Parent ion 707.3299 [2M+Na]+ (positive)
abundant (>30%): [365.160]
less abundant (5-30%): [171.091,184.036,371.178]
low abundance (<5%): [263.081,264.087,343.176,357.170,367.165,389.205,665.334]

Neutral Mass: 342.1692
Formula: C18H22N4O3
Smiles: Cn1cc(C2OCCC2CNC(=O)c2ccc(C3CC3)nc2O)cn1
Instrument: Bruker timsTOF Pro 2
Collision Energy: stepped 20/40/60 eV
Ccs: 262.3
